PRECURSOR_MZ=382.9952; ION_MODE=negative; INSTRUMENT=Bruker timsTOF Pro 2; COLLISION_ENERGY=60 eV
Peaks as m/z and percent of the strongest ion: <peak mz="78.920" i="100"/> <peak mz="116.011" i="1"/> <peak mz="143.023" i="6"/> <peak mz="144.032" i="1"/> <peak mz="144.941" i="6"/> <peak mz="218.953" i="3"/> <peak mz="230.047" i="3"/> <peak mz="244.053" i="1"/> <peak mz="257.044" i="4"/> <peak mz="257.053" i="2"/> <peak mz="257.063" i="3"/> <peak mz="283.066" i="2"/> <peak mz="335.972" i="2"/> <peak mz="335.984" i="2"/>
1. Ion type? [M-H]-
2. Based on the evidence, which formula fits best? C17H10BrFN4O
3. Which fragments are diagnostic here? 78.920 = bromide
4. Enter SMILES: N#Cc1ccc(NC(=O)c2cccc(-n3cc(Br)cn3)c2)c(F)c1
